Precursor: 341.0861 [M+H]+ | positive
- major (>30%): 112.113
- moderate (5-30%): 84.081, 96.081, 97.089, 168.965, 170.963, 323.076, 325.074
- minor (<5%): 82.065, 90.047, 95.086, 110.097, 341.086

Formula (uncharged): C15H21BrN2O2. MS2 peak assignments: 323.076 C15H20BrN2O+; 112.113 C7H14N+; 84.081 C5H10N+. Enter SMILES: C(NC(=O)N1CCCC1C(C)(C)O)c1ccc(Br)cc1. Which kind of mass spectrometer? Bruker timsTOF Pro 2. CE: stepped 20/40/60 eV. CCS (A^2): 176.2.
